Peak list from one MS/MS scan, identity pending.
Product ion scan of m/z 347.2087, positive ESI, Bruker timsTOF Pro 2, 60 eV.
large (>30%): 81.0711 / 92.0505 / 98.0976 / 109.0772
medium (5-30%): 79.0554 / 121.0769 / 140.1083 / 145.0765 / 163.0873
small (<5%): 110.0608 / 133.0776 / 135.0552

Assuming [M+H]+, subtracting the adduct gives 347.2087 - 1.0073 = 346.2014 Da for the neutral.
Accurate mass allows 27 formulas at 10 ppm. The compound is C18H26N4O3 (+2.7 ppm, 8 rings plus double bonds).
The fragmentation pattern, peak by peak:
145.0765 C9H9N2+, loss of C9H18N2O3
109.0772 C6H9N2+, loss of C12H18N2O3
98.0976 C6H12N+, loss of C12H15N3O3
92.0505 C6H6N+, loss of C12H21N3O3
81.0711 C6H9+, loss of C12H18N4O3
Our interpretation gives 3-(2-cyclopentyl-2-acetamidoacetamido)-N-(6-methylpyridin-2-yl)propanamide (C18H26N4O3): CC(=O)NC(C(=O)NCCC(=O)Nc1cccc(C)n1)C1CCCC1
The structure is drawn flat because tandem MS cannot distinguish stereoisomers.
